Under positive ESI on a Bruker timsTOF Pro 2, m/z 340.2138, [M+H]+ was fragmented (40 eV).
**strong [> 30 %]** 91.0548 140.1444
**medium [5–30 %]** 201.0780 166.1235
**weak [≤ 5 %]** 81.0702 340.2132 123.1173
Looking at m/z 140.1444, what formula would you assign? C9H18N+. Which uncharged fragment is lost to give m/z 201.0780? C9H17N. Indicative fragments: 91.0548 = benzyl/tropylium. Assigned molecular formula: C19H25N5O. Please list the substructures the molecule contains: urea; benzene ring; piperidine. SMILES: O=C(Nc1ncn(Cc2ccccc2)n1)N1CCC2CCCCC2C1.
